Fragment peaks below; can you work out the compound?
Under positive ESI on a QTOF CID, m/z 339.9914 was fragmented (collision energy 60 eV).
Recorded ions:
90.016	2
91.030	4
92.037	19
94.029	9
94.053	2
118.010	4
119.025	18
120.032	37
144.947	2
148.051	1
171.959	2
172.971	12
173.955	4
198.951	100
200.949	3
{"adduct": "[M+H]+", "formula": "C10H9BrF3N3O2", "smiles": "O=C(Nc1ccncc1Br)N1CC(O)(C(F)(F)F)C1"}
